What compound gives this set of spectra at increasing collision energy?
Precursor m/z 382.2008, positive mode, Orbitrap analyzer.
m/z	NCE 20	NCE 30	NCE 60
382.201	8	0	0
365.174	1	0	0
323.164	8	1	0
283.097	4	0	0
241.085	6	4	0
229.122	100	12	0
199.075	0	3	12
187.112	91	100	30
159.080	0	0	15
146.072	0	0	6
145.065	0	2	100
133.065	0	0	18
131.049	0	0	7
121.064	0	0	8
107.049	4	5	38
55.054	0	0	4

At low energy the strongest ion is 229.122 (C15H17O2+), but at high energy 145.065 (C10H9O+) outgrows it.
Q: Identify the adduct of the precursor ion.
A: [M+NH4]+
Q: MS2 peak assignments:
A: 229.122 C15H17O2+; 199.075 C13H11O2+; 187.112 C13H15O+; 159.080 C11H11O+; 145.065 C10H9O+; 133.065 C9H9O+; 107.049 C7H7O+
Q: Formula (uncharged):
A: C23H24O4
Q: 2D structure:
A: CC(=O)Oc1ccc(C(=C2CCCCC2)c2ccc(OC(C)=O)cc2)cc1
Q: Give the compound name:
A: cyclofenil
